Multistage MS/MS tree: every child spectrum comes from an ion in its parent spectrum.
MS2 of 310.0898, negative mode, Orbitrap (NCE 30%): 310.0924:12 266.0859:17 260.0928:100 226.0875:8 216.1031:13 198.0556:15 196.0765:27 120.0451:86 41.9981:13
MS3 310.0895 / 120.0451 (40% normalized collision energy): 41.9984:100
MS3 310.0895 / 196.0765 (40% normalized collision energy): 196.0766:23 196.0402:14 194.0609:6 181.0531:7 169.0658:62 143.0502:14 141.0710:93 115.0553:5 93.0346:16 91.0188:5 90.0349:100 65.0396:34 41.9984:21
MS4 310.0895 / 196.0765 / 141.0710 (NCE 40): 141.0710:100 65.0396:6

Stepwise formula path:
C15H14F2NO4-, minus C8H8F2O3 gives C7H6NO-
C15H14F2NO4-, minus C2H4F2O3 gives C13H10NO-, minus C2HNO gives C11H9-
{"adduct": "[M-H]-", "formula": "C15H15F2NO4", "smiles": "O=C(O)c1cccc(C(=O)NCC23OCCCC2C3(F)F)c1"}
